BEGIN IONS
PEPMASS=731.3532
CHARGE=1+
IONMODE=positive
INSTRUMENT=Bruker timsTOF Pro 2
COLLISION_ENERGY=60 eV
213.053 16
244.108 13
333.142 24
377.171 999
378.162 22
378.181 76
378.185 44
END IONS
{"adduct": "[2M+Na]+", "formula": "C18H22N6O2", "rdbe": "11", "groups": "amide, pyridine, pyrazole", "smiles": "c12c(C(=O)NCc3nnc4ccc(C)cn34)nn(C)c1C(C)OC(C)C2"}
